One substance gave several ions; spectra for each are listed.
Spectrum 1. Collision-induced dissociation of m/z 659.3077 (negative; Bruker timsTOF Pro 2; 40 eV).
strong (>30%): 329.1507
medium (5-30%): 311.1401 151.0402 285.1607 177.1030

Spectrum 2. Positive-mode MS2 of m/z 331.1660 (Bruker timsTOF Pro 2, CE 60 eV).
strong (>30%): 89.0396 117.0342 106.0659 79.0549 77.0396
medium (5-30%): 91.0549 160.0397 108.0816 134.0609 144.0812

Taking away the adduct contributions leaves 330.1575 from 659.3077 as [2M-H]-, 330.1587 from 331.1660 as [M+H]+.
Molecular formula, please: C18H22N2O4. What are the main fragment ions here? from the [2M-H]- precursor, 329.1507 C18H21N2O4-, 311.1401 C18H19N2O3-, 285.1607 C17H21N2O2-, 177.1030 C10H13N2O-, 151.0402 C8H7O3-. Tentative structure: CCNC(=O)c1ccc(C)c(NC(=O)C2CC=CCC2C(=O)O)c1.
